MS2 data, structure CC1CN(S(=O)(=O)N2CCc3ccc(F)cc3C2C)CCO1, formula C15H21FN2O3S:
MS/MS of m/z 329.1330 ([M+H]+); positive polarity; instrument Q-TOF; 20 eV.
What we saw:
mass = np.array([84.0807,98.0603,100.0760,101.0834,102.0917,123.0605,149.0767,151.0913,162.0724,164.0382,164.0878,166.1036,228.0496,265.1710,329.1335])
rel = np.array([11,31,14,7,5,4,56,5,9,21,41,4,14,5,100])
assignment = ["C5H10N+","C5H8NO+","C5H10NO+","C5H11NO+","C5H12NO+","C8H8F+","C10H10F+","C10H12F+","C10H9FN+","C5H10NO3S+","C10H11FN+","C10H13FN+","C10H11FNO2S+","","C15H22FN2O3S+"]
Collision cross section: 167.0
